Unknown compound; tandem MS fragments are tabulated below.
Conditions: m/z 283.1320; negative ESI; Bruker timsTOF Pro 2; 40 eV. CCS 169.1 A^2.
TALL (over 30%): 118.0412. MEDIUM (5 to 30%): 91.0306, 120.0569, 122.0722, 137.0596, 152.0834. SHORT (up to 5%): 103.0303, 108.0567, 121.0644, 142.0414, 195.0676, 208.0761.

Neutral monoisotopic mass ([M-H]-): 283.1320 + 1.0073 = 284.1393 Da
26 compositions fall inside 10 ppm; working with C14H16N6O (+2.5 ppm; RDBE 10).
Breaking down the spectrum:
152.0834 C7H10N3O-, loss of C7H5N3
122.0722 C6H8N3-, loss of C8H7N3O
120.0569 C6H6N3-, loss of C8H9N3O
118.0412 C6H4N3-, loss of C8H11N3O
108.0567 C5H6N3-, loss of C9H9N3O
103.0303 C6H3N2-, loss of C8H12N4O
91.0306 C5H3N2-, loss of C9H12N4O
Bond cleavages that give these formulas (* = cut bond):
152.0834 *C(CC(*)c1nc(C)n[nH]1)OC
120.0569 *N(*)c1ccc(C#N)nc1
118.0412 *N(*)c1ccc(C#N)nc1
108.0567 *CC(*)c1nc(C)n[nH]1
Structure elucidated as COC1CC(c2nc(C)n[nH]2)N(c2ccc(C#N)nc2)C1; its formula is C14H16N6O.
